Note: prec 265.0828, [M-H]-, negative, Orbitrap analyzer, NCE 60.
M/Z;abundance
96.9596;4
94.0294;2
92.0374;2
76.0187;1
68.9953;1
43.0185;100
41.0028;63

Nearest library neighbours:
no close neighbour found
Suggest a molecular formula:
C12H14N2O5
Determine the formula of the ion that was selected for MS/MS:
C12H13N2O5-
IHD?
7
Putative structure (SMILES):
O=C(c1ccc(OC)nc1)N1CCOC(C(=O)O)C1
